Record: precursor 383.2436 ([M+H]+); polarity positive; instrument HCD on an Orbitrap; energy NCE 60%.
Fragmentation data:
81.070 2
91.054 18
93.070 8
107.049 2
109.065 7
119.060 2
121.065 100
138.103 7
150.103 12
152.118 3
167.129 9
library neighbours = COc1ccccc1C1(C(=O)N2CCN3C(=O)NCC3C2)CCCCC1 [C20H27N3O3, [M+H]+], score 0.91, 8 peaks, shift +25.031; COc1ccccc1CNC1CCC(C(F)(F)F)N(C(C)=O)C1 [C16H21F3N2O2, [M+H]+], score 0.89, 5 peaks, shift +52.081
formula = C22H30N4O2
precursor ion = C22H31N4O2+
fragments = 167.129 C8H15N4+, 152.118 C8H14N3+, 150.103 C8H12N3+, 138.103 C7H12N3+, 121.065 C8H9O+, 109.065 C7H9O+, 93.070 C7H9+, 91.054 C7H7+
smiles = COc1ccccc1C1(C(=O)NCc2nnc3n2CCCCC3)CCCCC1
